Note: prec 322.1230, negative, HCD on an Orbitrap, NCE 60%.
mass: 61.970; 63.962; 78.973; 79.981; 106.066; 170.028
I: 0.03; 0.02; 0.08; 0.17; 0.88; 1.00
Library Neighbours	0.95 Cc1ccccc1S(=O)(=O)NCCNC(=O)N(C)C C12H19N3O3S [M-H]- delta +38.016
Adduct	[M-H]-
Formula	C15H21N3O3S
Class	Benzenoids > Benzene and substituted derivatives > Benzenesulfonamides
Smiles	Cc1ccc(S(=O)(=O)NC(=O)NN2CC3CCCC3C2)cc1
Name	gliclazide
